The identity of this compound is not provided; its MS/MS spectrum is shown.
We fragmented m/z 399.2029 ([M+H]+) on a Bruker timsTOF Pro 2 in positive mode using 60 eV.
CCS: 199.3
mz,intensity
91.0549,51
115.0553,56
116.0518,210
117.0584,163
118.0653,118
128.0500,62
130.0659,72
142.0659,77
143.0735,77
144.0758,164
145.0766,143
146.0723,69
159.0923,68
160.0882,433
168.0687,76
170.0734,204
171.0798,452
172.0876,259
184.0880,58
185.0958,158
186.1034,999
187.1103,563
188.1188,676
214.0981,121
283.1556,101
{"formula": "C21H26N4O4", "smiles": "Cc1nn(C)c2nc(C3CC3)cc(C(=O)N3CC(C(=O)O)C(C4CCOC4)C3)c12"}
